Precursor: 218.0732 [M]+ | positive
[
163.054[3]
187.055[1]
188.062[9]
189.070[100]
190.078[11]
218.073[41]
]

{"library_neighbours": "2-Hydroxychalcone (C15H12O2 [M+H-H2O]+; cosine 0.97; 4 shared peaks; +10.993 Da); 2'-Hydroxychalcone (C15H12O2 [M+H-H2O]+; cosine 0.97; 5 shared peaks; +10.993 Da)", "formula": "C16H10O", "precursor_ion": "C16H10O+", "fragments": "190.078 C15H10+, 189.070 C15H9+", "neutral_losses": "CO (carbon monoxide) to 190.078", "class": "Benzenoids > Pyrenes", "smiles": "Oc1ccc2ccc3cccc4ccc1c2c34", "name": "1-HYDROXYPYRENE", "instrument": "Orbitrap ID-X, MSn scans merged into one pseudo-MS2", "collision_energy": "NCE 20/40/60 merged"}
